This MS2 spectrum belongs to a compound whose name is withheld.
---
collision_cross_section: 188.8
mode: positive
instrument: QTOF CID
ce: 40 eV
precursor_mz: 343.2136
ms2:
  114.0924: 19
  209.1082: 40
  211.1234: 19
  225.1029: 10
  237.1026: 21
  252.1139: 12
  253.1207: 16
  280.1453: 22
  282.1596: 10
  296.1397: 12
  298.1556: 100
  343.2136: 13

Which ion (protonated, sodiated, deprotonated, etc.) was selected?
[M+H]+
What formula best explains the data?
C19H26N4O2
Give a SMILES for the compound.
CCNC(=O)c1cn(-c2ccccc2)nc1C1CCCN(CCO)C1
